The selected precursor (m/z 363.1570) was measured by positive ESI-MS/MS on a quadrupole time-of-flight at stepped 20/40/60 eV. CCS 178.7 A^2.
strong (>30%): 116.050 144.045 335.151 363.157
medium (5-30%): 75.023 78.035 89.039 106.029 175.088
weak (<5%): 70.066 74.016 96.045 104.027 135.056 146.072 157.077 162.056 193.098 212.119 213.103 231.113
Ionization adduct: [M+H]+. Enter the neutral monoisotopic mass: 362.1491. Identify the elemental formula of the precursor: C19H19N6O2+. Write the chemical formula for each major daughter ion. 175.088 C10H11N2O+; 144.045 C9H6NO+; 116.050 C8H6N+; 89.039 C7H5+; 78.035 C5H4N+. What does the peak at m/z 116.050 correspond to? C8H6N+. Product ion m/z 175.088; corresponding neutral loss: C9H8N4O. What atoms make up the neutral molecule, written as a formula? C19H18N6O2. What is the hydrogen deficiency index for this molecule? 14. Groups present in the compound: amide; benzene ring; pyridine; pyrrolidine. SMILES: O=C(NC1CCN(C(=O)c2ccccn2)C1)c1cccc(-n2ccnn2)c1. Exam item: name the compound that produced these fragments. N-[1-(pyridine-2-carbonyl)pyrrolidin-3-yl]-3-(1H-1,2,3-triazol-1-yl)benzamide.
